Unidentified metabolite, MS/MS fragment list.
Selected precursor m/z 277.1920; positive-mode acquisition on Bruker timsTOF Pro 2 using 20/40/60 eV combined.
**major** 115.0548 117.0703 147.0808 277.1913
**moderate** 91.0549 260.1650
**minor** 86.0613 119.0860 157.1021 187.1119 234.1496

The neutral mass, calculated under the [M+H]+ assumption, is 277.1920 - 1.0073 = 276.1847 Da.
9 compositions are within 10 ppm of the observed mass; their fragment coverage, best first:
C16H24N2O2 +3.4 ppm, 99%
C11H25ClN6 +6.5 ppm, 33%
C9H21FN8O +9.0 ppm, 23%
C9H24N8S +0.9 ppm, 11%
m/z 157.1021 fits C12H13+ from C16H24N2O2 but has no sub-formula in C11H25ClN6.
Fragment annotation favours C16H24N2O2, with a +3.4 ppm error and RDBE of 6.
Product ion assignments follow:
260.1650 C16H22NO2+, loss of ammonia (H3N)
147.0808 C10H11O+, loss of C6H14N2O
117.0703 C9H9+, loss of C7H16N2O2
115.0548 C9H7+, loss of C7H18N2O2
91.0549 C7H7+, loss of C9H18N2O2; benzyl/tropylium
Likely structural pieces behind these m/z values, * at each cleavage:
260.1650 *C(C)C1CN(Cc2cccc3c2CCOC3)CCO1
147.0808 *Cc1cccc2c1CCOC2
The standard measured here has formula C16H24N2O2 and structure CC(N)C1CN(Cc2cccc3c2CCOC3)CCO1.
Remember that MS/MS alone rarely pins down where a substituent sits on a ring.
